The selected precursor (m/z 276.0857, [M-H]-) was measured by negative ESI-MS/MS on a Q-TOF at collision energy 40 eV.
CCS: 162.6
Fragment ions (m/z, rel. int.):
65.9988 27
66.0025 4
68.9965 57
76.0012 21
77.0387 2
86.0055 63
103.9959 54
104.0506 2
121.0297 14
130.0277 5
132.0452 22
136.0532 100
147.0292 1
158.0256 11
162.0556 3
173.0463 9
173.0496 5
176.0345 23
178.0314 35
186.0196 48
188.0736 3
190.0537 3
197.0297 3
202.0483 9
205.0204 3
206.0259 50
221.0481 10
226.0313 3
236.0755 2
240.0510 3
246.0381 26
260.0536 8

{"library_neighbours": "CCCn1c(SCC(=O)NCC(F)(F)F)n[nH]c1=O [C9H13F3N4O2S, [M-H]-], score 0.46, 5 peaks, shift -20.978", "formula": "C12H14F3NO3", "fragments": "246.0381 C10H7F3NO3-; 176.0345 C9H6NO3-; 136.0532 C8H8O2-; 103.9959 C3F2NO-; 68.9965 CF3-", "groups": "amide, methoxy, benzene ring, trifluoromethyl", "smiles": "COc1cc(C(=O)NCC(F)(F)F)cc(OC)c1C"}
